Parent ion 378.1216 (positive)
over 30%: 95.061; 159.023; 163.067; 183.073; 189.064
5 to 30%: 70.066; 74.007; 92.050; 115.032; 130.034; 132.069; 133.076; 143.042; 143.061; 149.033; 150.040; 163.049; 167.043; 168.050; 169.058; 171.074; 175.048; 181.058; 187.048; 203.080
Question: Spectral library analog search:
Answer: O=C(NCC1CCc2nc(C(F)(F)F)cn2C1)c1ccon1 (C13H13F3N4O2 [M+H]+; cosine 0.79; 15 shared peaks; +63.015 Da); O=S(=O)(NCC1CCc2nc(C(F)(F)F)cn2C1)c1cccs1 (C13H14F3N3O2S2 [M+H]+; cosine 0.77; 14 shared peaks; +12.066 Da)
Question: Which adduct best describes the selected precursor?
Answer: [M+H]+
Question: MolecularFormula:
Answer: C14H18F3N5O2S
Question: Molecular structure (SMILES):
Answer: FC(F)(F)c1cn2c(n1)CCC(CNS(=O)(=O)c1cn(C)c(C)n1)C2
Question: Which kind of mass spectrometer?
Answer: Bruker timsTOF Pro 2
Question: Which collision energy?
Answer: 60 eV
Question: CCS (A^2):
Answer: 179.7
